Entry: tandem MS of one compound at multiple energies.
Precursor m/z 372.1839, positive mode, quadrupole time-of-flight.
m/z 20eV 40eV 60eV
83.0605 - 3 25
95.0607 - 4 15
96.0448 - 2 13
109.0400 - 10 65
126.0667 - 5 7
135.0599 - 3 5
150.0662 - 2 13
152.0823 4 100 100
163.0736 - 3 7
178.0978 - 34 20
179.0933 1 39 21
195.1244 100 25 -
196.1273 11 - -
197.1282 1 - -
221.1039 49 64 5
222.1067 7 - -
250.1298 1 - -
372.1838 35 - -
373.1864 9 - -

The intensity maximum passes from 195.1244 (C9H15N4O+) at low energy to 152.0823 (C7H10N3O+) at high energy.
Adduct	[M+H]+
Fragments	221.1039 C10H13N4O2+; 195.1244 C9H15N4O+; 179.0933 C8H11N4O+; 178.0978 C9H12N3O+; 152.0823 C7H10N3O+; 150.0662 C7H8N3O+; 109.0400 C5H5N2O+; 96.0448 C5H6NO+
Formula	C19H22FN5O2
Smiles	COc1ccnc(N2CCN(C(=O)NC3CC3c3cccc(F)c3)CC2)n1
